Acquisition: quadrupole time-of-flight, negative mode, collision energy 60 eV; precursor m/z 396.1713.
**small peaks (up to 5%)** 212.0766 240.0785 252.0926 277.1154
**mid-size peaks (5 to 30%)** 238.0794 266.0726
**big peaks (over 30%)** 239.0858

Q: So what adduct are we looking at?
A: [M-H]-
Q: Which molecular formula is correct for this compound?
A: C22H24FN3O3
Q: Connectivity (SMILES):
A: COCC1(C(=O)Nc2ccc3[nH]c(Cc4ccc(F)cc4)nc3c2)CCOCC1
